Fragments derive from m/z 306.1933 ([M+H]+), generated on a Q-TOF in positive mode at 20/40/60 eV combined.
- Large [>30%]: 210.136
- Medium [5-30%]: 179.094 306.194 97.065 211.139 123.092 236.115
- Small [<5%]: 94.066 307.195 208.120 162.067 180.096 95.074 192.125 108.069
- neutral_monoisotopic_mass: 305.1852
- Which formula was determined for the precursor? C15H24N5O2+
- Mass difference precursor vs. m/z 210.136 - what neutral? C6H8O
- Molecular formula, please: C15H23N5O2
- Translate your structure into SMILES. CNC(=O)c1nc(C2CCN(C(=O)C3CC3(C)C)CC2)n[nH]1
- Best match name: 3-{1-[(1S)-2,2-dimethylcyclopropanecarbonyl]piperidin-4-yl}-N-methyl-1H-1,2,4-triazole-5-carboxamide
